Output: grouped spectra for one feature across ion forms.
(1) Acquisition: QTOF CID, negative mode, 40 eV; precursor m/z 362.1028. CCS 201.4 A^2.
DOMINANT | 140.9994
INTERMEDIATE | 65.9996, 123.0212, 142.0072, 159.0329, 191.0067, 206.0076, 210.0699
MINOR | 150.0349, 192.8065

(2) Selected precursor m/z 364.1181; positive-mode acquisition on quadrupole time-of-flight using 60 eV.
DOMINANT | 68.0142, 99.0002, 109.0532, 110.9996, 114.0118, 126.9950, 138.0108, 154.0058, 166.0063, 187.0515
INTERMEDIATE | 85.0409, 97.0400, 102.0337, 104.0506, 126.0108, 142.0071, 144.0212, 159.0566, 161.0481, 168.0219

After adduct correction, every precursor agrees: 363.1101 from 362.1028 as [M-H]-; 363.1108 from 364.1181 as [M+H]+.
formula: C16H18ClN5O3
fragments: from the [M+H]+ precursor, 166.0063 C8H5ClNO+, 154.0058 C7H5ClNO+, 138.0108 C7H5ClN+, 126.9950 C6H4ClO+, 99.0002 C5H4Cl+
smiles: NC(=O)Cn1cc(C(=O)Nc2cc(Cl)ccc2OCC2CCC2)nn1
